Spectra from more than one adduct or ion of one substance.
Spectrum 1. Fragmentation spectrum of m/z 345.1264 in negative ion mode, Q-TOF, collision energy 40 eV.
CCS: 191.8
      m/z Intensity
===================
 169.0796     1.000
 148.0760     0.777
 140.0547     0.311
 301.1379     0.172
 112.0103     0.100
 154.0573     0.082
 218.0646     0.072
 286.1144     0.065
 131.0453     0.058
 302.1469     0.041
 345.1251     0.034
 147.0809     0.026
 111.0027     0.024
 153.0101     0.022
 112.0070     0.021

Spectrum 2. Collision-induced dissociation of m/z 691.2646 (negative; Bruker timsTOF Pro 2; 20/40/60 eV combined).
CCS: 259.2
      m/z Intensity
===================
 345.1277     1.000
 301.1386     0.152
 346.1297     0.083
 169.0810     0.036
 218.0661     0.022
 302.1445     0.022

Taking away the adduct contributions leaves 346.1337 from 345.1264 as [M-H]-, 346.1359 from 691.2646 as [2M-H]-.
Formula: C18H22N2O3S. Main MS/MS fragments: from the [2M-H]- precursor, 345.1277 C18H21N2O3S-; 301.1386 C17H21N2OS-; 169.0810 C8H13N2S-. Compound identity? 4-(2-{[(2-tert-butyl-1,3-thiazol-4-yl)methyl]carbamoyl}ethyl)benzoic acid. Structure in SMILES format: CC(C)(C)c1nc(CNC(=O)CCc2ccc(C(=O)O)cc2)cs1.
